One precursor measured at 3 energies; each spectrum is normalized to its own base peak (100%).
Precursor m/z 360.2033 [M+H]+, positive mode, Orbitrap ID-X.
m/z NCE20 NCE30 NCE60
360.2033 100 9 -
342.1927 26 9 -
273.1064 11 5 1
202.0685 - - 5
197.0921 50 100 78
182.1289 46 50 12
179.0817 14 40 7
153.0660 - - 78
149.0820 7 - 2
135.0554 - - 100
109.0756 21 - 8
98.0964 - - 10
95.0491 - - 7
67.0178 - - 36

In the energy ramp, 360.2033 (C18H26N5O3+) starts as the base peak and 135.0554 (C7H7N2O+) ends as it.
Fragments	342.1927 C18H24N5O2+, 182.1289 C9H16N3O+, 179.0817 C9H11N2O2+, 153.0660 C7H9N2O2+, 135.0554 C7H7N2O+, 109.0756 C6H9N2+, 98.0964 C6H12N+, 67.0178 C4H3O+
Formula	C18H25N5O3
Smiles	Cc1noc(C2(C)CCN(C(=O)c3n[nH]c4c3CC(C)OC4C)CC2)n1
